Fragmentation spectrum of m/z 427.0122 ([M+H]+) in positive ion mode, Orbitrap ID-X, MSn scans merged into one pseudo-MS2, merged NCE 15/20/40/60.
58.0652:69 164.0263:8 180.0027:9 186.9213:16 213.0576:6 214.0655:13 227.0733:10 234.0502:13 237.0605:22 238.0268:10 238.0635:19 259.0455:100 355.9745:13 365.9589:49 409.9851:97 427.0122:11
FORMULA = C20H15BrN2O2S
FRAGMENTS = 409.9851 C20H13BrNO2S+, 365.9589 C18H9BrNOS+, 355.9745 C17H11BrNOS+, 234.0502 C16H10S+, 186.9213 C6H4BrS+, 164.0263 C12H4O+
SMILES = NCCN1C(=O)c2cccc3c(Sc4ccc(Br)cc4)ccc(c23)C1=O
NAME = MCL-1/BCL-2-IN-2
